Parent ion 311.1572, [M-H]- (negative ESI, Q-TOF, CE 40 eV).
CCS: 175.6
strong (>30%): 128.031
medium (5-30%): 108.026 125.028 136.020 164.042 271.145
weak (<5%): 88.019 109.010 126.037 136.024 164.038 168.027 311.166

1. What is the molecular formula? C16H22F2N2O2
2. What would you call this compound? N-(2,5-difluorophenyl)-2-[(2,2,5,5-tetramethyloxolan-3-yl)amino]acetamide
3. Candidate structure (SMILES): CC1(C)CC(NCC(=O)Nc2cc(F)ccc2F)C(C)(C)O1
